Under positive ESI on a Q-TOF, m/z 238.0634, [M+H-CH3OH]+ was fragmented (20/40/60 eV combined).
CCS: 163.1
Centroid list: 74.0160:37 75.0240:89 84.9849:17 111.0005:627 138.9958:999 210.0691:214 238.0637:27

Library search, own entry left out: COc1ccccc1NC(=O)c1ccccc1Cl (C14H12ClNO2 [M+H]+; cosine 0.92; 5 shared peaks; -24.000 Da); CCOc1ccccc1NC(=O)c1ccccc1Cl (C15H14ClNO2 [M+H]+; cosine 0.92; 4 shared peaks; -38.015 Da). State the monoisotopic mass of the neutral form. 269.0819. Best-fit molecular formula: C13H16ClNO3. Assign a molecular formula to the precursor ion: C12H13ClNO2+. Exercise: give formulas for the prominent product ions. 210.0691 C11H13ClNO+; 138.9958 C7H4ClO+; 111.0005 C6H4Cl+. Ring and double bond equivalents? 6. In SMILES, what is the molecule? COC(=O)C(C)(C)CNC(=O)c1cccc(Cl)c1. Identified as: methyl 3-[(3-chlorophenyl)formamido]-2,2-dimethylpropanoate.
